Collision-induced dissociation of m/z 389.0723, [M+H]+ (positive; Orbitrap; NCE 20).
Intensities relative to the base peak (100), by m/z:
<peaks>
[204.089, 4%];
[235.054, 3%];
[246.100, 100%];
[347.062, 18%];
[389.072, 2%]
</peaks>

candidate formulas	C19H17ClN2O3S (+0.5 ppm), C14H14F2N4O5S (-0.7 ppm), C26H13O2P (-0.8 ppm), C12H11ClF6N6 (+3.2 ppm); 111 CHNOPSFCl formulas within 5 ppm
formula	C19H17ClN2O3S
class	Indolyl carboxylic acids and derivatives
groups	carboxylic acid, amide, benzene ring, indole, aryl chloride
smiles	CC(=O)Nc1cccc2c1c(Sc1ccc(Cl)cc1)c(C)n2CC(=O)O
